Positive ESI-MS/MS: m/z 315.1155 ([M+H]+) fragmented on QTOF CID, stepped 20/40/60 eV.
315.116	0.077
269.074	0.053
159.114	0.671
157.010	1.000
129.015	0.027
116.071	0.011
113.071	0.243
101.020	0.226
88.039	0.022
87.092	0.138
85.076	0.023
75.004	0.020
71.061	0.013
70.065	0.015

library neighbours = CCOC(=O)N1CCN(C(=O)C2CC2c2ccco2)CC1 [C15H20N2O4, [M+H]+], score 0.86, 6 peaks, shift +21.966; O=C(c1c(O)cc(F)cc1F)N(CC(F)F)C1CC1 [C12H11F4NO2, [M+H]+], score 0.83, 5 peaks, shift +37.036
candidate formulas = C14H16F2N2O4 (+1.3 ppm), C12H18F4N2OS (+2.0 ppm), C10H15FN8OS (+2.8 ppm), C22H15FO (-7.9 ppm), C20H14N2O2 (+8.6 ppm); 52 CHNOPSFCl formulas within 10 ppm
formula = C14H16F2N2O4
fragments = 269.074 C12H11F2N2O3+, 159.114 C7H15N2O2+, 157.010 C7H3F2O2+, 113.071 C5H9N2O+, 101.020 C5H3F2+, 87.092 C4H11N2+
rdbe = 7
name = ethyl 4-(2,4-difluoro-6-hydroxybenzoyl)piperazine-1-carboxylate
smiles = CCOC(=O)N1CCN(C(=O)c2c(O)cc(F)cc2F)CC1
